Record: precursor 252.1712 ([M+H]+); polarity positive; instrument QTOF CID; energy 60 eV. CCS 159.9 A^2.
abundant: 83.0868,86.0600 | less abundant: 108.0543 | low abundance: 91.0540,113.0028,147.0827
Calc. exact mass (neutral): 251.1634. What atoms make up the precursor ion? C13H22N3O2+. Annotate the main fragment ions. 108.0543 C5H6N3+; 86.0600 C4H8NO+; 83.0868 C6H11+. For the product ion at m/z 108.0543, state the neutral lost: C8H16O2. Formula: C13H21N3O2. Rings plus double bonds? 5. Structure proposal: Cc1noc(C)c1N(C)C(=O)NC1CCCCC1.
